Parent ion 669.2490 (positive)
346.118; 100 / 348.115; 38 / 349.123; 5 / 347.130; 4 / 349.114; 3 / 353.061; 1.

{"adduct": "[2M+Na]+", "formula": "C17H22ClNO3", "precursor_ion": "C34H44Cl2N2NaO6+", "instrument": "Bruker timsTOF Pro 2", "collision_energy": "40 eV", "ccs": "250.7"}
